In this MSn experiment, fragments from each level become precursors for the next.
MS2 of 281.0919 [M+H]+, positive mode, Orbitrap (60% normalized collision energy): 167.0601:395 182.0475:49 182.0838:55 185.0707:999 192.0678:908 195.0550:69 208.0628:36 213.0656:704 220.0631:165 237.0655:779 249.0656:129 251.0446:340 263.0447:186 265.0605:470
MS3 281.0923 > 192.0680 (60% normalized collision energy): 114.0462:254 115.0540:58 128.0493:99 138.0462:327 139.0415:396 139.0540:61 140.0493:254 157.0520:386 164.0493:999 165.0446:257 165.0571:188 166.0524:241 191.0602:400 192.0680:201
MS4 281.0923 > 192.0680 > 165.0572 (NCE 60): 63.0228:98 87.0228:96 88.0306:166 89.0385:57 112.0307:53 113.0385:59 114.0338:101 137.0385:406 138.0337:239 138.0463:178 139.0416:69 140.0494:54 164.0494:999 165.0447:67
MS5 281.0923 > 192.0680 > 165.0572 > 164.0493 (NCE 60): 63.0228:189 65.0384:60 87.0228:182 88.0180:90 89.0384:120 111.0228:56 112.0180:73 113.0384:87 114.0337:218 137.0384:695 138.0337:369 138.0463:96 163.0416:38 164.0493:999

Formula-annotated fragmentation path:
C16H13N2O3+ -(C3H5O3)-> C13H8N2+ -(CHN)-> C12H7N+ -(H)-> C12H6N+
1. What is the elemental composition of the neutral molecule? C16H12N2O3
2. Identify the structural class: Indolonaphthyridine alkaloids
3. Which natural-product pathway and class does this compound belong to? Alkaloids > Tryptophan alkaloids > Carboline alkaloids
4. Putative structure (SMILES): COc1c(OC)c2nccc3c4ccccc4n(c1=O)c23
5. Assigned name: 4,5-DIMETHOXYCANTHIN-6-ONE
6. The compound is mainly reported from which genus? Picrasma
